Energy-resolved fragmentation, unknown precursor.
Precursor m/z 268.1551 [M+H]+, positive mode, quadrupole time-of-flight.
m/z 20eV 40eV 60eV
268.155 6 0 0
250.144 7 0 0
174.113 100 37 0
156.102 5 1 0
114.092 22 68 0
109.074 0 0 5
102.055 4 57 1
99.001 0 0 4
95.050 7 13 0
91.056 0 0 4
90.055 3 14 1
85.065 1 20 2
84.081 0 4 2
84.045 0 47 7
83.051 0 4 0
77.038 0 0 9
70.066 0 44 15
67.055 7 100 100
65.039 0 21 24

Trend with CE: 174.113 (C8H16NO3+) dominant early, 67.055 (C5H7+) dominant late.
FORMULA: C14H21NO4
SMILES: O=C(O)CCN(C(=O)C1CC=CC1)C1CCOCC1
